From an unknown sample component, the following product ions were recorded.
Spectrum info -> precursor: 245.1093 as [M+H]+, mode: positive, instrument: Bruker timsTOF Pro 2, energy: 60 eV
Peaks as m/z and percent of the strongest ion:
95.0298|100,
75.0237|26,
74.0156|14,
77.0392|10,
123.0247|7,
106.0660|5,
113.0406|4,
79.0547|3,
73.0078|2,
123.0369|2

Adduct [M+H]+ -> M = 245.1093 - 1.0073 = 244.1020 Da
Elemental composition C14H13FN2O (+3.4 ppm, RDBE 9), picked from 14 formulas within 10 ppm.
MS2 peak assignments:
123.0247 C7H4FO+, loss of C7H10N2
95.0298 C6H4F+, loss of C8H10N2O
79.0547 C6H7+, loss of C8H7FN2O
74.0156 C6H2+, loss of C8H12FN2O
These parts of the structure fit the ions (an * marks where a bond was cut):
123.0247 *C(=O)c1cccc(F)c1
95.0298 *c1cccc(F)c1
79.0547 *c1cccc(*)c1
74.0156 *c1cccc(*)c1
These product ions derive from c1c(F)cccc1C(=O)NCc1ncccc1C, molecular formula C14H13FN2O.
